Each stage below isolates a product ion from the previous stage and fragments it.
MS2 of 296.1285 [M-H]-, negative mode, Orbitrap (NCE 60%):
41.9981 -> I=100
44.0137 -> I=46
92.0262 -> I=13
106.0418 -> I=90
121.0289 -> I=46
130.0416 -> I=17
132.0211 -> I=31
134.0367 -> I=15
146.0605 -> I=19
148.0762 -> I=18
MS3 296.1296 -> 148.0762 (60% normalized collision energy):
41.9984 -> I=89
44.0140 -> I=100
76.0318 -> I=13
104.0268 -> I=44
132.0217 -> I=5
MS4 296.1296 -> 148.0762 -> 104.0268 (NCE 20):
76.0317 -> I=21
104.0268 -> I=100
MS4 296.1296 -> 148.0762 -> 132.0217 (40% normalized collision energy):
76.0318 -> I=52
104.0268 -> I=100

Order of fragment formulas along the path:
C18H18NO3- -(C9H8O2)-> C9H10NO- -(C2H6N)-> C7H4O-
- Formula: C18H19NO3
- Which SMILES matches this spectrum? COc1cccc(CC(=O)NC2c3ccccc3CC2O)c1
